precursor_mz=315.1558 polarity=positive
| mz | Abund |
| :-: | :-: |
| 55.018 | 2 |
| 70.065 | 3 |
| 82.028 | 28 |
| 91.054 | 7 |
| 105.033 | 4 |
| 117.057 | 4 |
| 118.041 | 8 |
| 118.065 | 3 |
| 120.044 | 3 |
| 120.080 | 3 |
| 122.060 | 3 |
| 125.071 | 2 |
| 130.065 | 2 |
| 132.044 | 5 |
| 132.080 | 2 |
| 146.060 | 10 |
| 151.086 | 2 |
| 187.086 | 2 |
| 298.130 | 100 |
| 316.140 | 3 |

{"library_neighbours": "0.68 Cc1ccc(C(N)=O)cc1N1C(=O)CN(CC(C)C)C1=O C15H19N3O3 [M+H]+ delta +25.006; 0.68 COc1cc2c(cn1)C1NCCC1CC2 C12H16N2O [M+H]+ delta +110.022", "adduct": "[M+H]+", "formula": "C15H18N6O2", "neutral_losses": "H3N (ammonia) to 298.130", "groups": "amide, aniline nitrogen, benzene ring, piperazine", "smiles": "Cn1nncc1C(=O)N1CCN(c2ccc(C(N)=O)cc2)CC1", "instrument": "Orbitrap ID-X", "collision_energy": "stepped or merged NCE 15/20/60"}
